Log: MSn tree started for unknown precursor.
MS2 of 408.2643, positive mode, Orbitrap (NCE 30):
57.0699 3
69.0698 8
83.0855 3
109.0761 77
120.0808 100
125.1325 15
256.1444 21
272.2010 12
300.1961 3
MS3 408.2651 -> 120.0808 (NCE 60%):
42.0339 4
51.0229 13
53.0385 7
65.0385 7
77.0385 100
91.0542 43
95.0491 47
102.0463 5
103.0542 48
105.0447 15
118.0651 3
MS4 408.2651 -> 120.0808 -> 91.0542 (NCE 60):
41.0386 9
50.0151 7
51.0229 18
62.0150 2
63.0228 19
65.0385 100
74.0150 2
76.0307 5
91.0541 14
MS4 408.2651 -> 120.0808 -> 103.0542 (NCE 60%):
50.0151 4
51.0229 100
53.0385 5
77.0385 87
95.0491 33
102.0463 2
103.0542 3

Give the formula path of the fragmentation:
C25H34N3O2+ -(C17H24N2O2)-> C8H10N+ -(CH3N)-> C7H7+
C25H34N3O2+ -(C17H24N2O2)-> C8H10N+ -(H3N)-> C8H7+
Precursor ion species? [M+H]+
Q: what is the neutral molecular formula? C25H33N3O2
Compound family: Carboxylic acids and derivatives
Identified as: trans-N-[(2R)-1-oxo-3-phenyl-1-(pyridin-3-ylmethylamino)propan-2-yl]-4-propan-2-ylcyclohexane-1-carboxamide
Elucidated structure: CC(C)C1CCC(C(=O)NC(Cc2ccccc2)C(=O)NCc2cccnc2)CC1
